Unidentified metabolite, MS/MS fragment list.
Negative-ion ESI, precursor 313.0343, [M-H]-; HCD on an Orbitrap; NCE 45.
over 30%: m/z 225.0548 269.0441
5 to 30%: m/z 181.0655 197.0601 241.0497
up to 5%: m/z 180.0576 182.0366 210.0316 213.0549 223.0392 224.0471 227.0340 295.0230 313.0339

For [M-H]- the neutral molecule weighs 313.0343 + 1.0073 = 314.0416.
Against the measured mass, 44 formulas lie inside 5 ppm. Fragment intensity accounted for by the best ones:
C14H12F2O4S -2.7 ppm, 99%
C16H10O7 -3.4 ppm, 100%
C6H14ClF3N4O3S -3.7 ppm, 99%
Top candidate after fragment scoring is C16H10O7 at -3.4 ppm with RDBE 12.
Candidate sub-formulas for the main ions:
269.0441 C15H9O5-, loss of carbon dioxide (CO2)
241.0497 C14H9O4-, loss of C2O3
227.0340 C13H7O4-, loss of C3H2O3
225.0548 C14H9O3-, loss of C2O4
210.0316 C13H6O3-, loss of C3H3O4
197.0601 C13H9O2-, loss of C3O5
Fragment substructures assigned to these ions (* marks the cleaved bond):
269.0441 *c1c(C)cc2c(c1O)C(=O)c1c(O)cc(O)cc1C2=O
Metabolite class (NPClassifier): Polyketides / Polycyclic aromatic polyketides
Producer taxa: Cortinarius sanguineus, Cortinarius cinnabarinus, Aspergillus fumigatus, Aspergillus amstelodami
Structure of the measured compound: Endocrocin, C16H10O7, Cc1cc2c(c(O)c1C(=O)O)C(=O)c1c(O)cc(O)cc1C2=O.
